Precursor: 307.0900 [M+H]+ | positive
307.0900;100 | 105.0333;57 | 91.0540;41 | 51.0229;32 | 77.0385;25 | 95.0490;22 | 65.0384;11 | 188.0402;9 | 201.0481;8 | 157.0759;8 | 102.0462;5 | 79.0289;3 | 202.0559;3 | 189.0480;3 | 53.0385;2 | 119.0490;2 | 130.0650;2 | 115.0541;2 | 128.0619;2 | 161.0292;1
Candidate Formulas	C18H14N2OS (+0.1 ppm), C8H18ClF2N4O2P (+1.1 ppm), C9H20ClFN2O4S (+3.6 ppm); 26 CHNOPSFCl formulas within 5 ppm
Formula	C18H14N2OS
Fragments	201.0481 C11H9N2S+, 188.0402 C10H8N2S+, 105.0333 C7H5O+, 91.0540 C7H7+, 77.0385 C6H5+
Smiles	O=C(CSc1ccc(-c2ccccc2)nn1)c1ccccc1
Instrument	Orbitrap ID-X, MSn scans merged into one pseudo-MS2
Collision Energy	merged NCE 20/40/45/60
